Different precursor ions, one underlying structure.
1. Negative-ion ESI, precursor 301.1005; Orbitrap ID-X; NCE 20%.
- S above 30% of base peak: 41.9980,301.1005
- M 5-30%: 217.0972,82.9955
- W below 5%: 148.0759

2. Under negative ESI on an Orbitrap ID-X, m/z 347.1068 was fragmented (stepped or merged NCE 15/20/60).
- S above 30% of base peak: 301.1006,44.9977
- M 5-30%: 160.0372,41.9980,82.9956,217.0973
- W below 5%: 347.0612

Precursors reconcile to 302.1078 from 301.1005 as [M-H]-; 302.1086 from 347.1068 as [M+HCOO]-.
Formula	C16H18N2O2S
Fragments	from the [M+HCOO]- precursor, 301.1006 C16H17N2O2S-; 217.0973 C12H13N2O2-; 82.9956 C4H3S-; 41.9980 CNO-
Smiles	Cc1ccc(C(=O)NCCNC(=O)c2cccs2)cc1C
